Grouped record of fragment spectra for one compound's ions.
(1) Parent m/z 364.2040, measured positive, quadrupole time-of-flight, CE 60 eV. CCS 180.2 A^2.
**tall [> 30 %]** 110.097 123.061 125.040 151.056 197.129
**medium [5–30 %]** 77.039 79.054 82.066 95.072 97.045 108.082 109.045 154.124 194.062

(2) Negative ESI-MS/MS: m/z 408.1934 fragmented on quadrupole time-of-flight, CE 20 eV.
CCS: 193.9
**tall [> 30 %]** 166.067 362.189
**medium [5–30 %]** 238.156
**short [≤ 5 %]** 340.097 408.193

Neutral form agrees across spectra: 363.1967 from 364.2040 as [M+H]+, 363.1952 from 408.1934 as [M+HCOO]-.
formula	C19H26FN3O3
fragments	from the [M+H]+ precursor, 197.129 C10H17N2O2+; 151.056 C9H8FO+; 125.040 C7H6FO+; 123.061 C8H8F+; 110.097 C7H12N+
smiles	O=C(NC1CCOC1C1CCNCC1)N1CCOc2cc(F)ccc2C1
